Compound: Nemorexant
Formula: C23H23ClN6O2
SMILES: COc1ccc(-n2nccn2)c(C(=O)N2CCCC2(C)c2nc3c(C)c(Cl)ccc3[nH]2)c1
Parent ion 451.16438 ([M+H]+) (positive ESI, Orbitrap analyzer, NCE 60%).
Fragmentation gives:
strong (>30%): 202.06123
medium (5-30%): 233.08448 218.06095 147.05520 120.04427
